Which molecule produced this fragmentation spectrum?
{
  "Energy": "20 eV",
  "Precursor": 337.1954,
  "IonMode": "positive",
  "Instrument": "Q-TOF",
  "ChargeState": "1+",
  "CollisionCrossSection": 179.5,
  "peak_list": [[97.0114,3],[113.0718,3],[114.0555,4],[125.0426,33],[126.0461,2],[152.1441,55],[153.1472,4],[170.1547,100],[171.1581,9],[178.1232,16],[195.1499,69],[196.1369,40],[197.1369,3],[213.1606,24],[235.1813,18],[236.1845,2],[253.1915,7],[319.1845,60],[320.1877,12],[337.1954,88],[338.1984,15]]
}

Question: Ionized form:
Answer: [M+H]+
Question: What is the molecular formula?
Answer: C18H28N2O2S
Question: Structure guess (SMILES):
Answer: CCC(NC(=O)N1CCCC1C1CCCCC1O)c1cccs1
